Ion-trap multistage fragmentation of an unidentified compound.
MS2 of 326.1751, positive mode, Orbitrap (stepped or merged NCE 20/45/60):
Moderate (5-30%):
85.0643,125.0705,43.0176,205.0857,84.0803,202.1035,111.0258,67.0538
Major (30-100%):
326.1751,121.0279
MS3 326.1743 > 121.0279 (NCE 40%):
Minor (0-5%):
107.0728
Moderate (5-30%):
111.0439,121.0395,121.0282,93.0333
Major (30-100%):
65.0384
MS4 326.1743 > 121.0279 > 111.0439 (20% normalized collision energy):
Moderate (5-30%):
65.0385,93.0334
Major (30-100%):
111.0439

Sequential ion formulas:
C20H24NO3+ -(C13H19NO)-> C7H5O2+
- Adduct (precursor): [M+H]+
- Suggest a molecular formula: C20H23NO3
- Give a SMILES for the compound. c1(OCC2CCCO2)ccc(C(=O)Nc2c(C)cccc2C)cc1
